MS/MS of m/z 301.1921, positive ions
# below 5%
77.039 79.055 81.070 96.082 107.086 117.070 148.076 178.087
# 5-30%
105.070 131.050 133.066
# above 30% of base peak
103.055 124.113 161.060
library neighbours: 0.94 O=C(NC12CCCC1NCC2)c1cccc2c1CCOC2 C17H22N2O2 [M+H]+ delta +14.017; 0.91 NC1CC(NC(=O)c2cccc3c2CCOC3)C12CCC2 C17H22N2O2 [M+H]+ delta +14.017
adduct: [M+H]+
formula: C18H24N2O2
fragments: 161.060 C10H9O2+; 131.050 C9H7O+; 124.113 C8H14N+; 105.070 C8H9+; 103.055 C8H7+
diagnostic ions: 77.039 = phenyl
groups: amide, primary amine, benzene ring
smiles: N(C(=O)c1cccc2c1CCOC2)C1CCC2(CC1)CC2N
name: N-{1-aminospiro[2.5]octan-6-yl}-3,4-dihydro-1H-2-benzopyran-5-carboxamide
instrument: Bruker timsTOF Pro 2
collision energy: 40 eV
ccs: 178.7
